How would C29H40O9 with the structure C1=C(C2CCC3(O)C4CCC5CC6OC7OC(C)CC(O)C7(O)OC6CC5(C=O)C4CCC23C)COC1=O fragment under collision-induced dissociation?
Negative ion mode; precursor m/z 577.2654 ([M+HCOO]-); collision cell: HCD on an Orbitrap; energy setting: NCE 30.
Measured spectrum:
ions <- data.frame(masses = c(44.9977, 71.0497, 97.0290, 99.0447, 109.0290, 127.0395, 403.2102),
  heights = c(5, 4, 10, 5, 3, 100, 35))
